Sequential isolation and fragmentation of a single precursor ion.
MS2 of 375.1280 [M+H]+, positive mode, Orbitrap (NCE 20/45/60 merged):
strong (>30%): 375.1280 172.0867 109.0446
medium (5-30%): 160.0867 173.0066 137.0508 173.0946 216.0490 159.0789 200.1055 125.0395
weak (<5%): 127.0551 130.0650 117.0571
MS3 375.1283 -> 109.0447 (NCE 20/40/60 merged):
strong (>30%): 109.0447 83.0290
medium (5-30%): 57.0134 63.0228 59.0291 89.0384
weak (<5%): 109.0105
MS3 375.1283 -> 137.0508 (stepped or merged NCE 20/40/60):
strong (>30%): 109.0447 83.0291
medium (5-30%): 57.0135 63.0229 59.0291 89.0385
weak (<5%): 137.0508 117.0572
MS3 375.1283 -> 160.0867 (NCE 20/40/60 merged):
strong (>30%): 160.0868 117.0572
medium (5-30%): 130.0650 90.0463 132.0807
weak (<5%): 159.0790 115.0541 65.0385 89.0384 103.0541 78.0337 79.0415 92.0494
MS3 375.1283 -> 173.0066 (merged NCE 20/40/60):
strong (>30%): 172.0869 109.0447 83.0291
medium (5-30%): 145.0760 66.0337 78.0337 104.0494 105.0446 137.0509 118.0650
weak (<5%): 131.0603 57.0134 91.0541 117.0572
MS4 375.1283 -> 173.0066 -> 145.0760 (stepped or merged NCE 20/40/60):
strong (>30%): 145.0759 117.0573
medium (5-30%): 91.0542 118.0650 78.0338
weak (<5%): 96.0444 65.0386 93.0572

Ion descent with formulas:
C18H20FN4O2S+ -(C11H14N4O2S)-> C7H6F+
C18H20FN4O2S+ -(C9H10FNO2S)-> C9H10N3+
C18H20FN4O2S+ -(C11H14N4)-> C7H6FO2S+
{"formula": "C18H19FN4O2S", "smiles": "S(=O)(=O)(NCCn1nc(-c2cccnc2)cc1C)c1ccc(F)cc1C"}
